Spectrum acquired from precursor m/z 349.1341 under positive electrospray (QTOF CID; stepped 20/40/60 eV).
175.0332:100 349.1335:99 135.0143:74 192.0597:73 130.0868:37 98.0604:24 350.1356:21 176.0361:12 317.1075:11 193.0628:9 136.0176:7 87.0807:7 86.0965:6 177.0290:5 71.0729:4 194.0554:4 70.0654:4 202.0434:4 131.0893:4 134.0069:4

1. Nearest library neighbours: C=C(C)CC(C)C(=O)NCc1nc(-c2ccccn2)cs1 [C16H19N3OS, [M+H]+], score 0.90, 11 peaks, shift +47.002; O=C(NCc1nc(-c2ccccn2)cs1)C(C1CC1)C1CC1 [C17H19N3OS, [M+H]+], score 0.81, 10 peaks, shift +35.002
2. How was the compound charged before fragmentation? [M+H]+
3. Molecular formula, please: C16H20N4O3S
4. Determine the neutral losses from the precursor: CH4O (methanol) to 317.1075
5. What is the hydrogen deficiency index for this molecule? 9
6. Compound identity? methyl N-[(1S)-2-methyl-1-({[4-(pyridin-2-yl)-1,3-thiazol-2-yl]methyl}carbamoyl)propyl]carbamate
7. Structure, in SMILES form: c1(CNC(=O)C(NC(=O)OC)C(C)C)nc(-c2ccccn2)cs1
